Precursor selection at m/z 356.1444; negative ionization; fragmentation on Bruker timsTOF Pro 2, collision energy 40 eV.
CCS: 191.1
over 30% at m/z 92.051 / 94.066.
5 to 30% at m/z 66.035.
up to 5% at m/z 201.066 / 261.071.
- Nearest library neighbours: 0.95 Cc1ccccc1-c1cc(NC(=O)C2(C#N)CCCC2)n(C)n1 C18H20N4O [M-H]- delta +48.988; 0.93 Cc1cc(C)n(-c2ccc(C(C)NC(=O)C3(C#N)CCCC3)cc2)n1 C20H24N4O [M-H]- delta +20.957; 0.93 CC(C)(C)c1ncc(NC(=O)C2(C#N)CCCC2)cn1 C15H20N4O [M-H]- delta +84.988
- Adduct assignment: [M-H]-
- Formulas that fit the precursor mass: C19H20F5N (+0.2 ppm), C19H23N3O2S (+1.6 ppm), C11H27N5O4S2 (+3.4 ppm), C12H20FN9OS (+5.9 ppm); 67 CHNOPSFCl formulas within 10 ppm
- Top-ranked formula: C19H23N3O2S
- Composition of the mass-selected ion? C19H22N3O2S-
- Compute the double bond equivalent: 10
- What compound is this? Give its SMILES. Cc1c(NC(=O)C2(C#N)CCCC2)cccc1C(=O)N1CCSCC1
